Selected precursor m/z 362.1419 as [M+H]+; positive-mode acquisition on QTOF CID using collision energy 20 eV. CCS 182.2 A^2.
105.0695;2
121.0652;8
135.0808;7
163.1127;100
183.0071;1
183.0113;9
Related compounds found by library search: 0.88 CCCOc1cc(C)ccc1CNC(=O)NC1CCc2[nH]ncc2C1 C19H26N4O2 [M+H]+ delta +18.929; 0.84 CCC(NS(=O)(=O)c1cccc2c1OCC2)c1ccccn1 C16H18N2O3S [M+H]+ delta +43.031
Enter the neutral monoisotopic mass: 361.1348
Possible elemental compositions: C19H23NO4S (-0.4 ppm), C11H22ClF2N5O4 (+4.9 ppm), C17H22F3NO2S (+6.3 ppm), C9H22ClF2N9S (-8.1 ppm); 79 CHNOPSFCl formulas within 10 ppm
Identify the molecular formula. C19H23NO4S
Major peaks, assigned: 183.0113 C8H7O3S+; 163.1127 C11H15O+; 135.0808 C9H11O+; 121.0652 C8H9O+
Does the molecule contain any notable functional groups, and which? amide, sulfone, benzene ring
Structure, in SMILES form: CS(=O)(=O)c1ccccc1C(=O)NCc1ccc(OCCC)cc1C
